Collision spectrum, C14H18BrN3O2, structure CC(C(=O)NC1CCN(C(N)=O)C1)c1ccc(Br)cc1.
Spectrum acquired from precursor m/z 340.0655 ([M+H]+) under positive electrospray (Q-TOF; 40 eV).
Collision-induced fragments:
71.0496 100
85.0389 335
104.0642 194
113.0716 293
168.1142 156
177.1049 63
182.9806 797
184.9794 999
188.0580 65
323.0374 76
325.0373 159
